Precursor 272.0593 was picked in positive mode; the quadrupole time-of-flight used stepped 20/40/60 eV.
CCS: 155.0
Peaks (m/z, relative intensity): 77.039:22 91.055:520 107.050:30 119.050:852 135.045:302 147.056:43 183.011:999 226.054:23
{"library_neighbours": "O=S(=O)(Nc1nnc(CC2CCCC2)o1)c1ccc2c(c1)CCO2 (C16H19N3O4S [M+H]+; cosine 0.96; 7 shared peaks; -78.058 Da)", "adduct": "[M+H]+", "formula": "C11H13NO5S", "fragments": "183.011 C8H7O3S+; 119.050 C8H7O+; 91.055 C7H7+", "smiles": "CN(CC(=O)O)S(=O)(=O)c1ccc2c(c1)CCO2"}
